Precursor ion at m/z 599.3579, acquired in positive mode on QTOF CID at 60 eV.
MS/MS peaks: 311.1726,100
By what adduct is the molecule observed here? [2M+Na]+
Formula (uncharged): C17H24N2O2
Main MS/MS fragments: 311.1726 C17H24N2NaO2+
